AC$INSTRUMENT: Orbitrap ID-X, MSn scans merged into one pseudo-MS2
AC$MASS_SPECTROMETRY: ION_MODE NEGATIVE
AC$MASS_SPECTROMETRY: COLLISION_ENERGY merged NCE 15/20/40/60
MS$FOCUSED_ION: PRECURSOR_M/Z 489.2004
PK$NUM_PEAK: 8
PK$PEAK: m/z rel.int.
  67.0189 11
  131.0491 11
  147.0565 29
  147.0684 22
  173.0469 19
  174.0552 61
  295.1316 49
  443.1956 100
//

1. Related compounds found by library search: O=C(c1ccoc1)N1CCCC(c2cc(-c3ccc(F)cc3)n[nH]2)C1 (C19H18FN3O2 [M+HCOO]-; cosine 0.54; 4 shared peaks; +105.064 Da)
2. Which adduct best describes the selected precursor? [M+HCOO]-
3. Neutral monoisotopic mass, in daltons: 444.2022
4. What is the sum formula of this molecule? C23H24N8O2
5. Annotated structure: O=C(Nc1ccc2[nH]nc(NC(=O)C3CCn4ccnc4C3)c2c1)C1CCn2ccnc2C1
